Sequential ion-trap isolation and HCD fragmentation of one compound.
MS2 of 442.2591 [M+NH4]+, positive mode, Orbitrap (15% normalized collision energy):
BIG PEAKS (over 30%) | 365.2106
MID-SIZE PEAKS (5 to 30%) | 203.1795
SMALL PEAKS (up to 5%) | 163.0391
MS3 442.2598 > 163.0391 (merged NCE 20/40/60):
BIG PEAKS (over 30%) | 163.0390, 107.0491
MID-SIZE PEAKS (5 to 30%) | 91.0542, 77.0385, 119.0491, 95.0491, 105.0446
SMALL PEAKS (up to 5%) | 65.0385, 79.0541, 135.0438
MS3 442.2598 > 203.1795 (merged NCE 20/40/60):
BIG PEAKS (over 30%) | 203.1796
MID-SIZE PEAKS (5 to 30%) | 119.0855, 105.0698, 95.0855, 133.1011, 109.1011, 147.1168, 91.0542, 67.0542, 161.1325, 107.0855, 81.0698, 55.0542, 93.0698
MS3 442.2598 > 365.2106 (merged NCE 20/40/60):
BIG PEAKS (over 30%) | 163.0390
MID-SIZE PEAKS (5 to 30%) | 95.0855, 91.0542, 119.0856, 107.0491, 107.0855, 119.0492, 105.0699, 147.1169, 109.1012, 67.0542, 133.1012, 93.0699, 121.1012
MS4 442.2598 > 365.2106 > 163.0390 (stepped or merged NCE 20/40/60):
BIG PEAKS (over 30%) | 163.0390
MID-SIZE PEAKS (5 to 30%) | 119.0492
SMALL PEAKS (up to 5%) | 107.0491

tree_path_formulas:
C26H36NO5+ -(C17H29NO2)-> C9H7O3+
C26H36NO5+ -(C11H13NO5)-> C15H23+
C26H36NO5+ -(C2H7NO2)-> C24H29O3+ -(C15H22)-> C9H7O3+
FORMULA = C26H32O5
CLASS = Coumarins and derivatives
NP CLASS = Shikimates and Phenylpropanoids / Coumarins
NAME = Coumarin, 7-((decahydro-6-hydroxy-5,5,8a-trimethyl-2-methylene-1-naphthyl)methoxy)-, acetate
SMILES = O(C(C)=O)C1CCC2(C)C(COc3ccc4ccc(=O)oc4c3)C(=C)CCC2C1(C)C
REPORTED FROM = Ferula assa-foetida, Ferula loscosii and others
